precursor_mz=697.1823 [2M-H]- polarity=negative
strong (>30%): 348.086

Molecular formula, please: C15H16ClN5O3. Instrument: Bruker timsTOF Pro 2. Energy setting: 20 eV. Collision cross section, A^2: 254.5.
